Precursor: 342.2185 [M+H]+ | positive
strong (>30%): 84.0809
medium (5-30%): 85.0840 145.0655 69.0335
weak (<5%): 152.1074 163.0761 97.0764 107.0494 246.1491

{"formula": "C20H27N3O2", "precursor_ion": "C20H28N3O2+", "smiles": "CCc1nccn1C1CCCN(C(=O)CCCOc2ccccc2)C1", "instrument": "Bruker timsTOF Pro 2", "collision_energy": "40 eV", "ccs": "176.6"}
